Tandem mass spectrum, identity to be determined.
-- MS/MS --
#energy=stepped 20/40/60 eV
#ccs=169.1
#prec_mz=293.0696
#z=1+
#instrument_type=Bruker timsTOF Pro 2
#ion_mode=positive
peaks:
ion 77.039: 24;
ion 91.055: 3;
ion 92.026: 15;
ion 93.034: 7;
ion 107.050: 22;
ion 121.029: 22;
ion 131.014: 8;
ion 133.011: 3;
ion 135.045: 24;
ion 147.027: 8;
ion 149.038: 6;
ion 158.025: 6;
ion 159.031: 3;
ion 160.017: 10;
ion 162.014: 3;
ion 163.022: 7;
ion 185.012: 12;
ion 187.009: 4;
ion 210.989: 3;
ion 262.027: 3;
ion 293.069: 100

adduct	[M+H]+
precursor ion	C14H14ClN2O3+
diagnostic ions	135.045 = methylenedioxybenzyl or methoxybenzoyl; 77.039 = phenyl
formula	C14H13ClN2O3
smiles	COc1cccc(C(=O)Nc2cc(Cl)c(=O)n(C)c2)c1
